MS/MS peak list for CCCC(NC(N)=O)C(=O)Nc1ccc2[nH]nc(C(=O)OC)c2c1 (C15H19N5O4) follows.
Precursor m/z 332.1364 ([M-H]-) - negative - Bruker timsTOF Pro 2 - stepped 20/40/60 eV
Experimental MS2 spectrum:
m/z, I
131.049, 3
140.026, 2
158.036, 2
189.055, 19
190.063, 22
200.047, 2
202.062, 3
229.099, 2
257.105, 3
289.131, 26
315.111, 3
332.137, 100
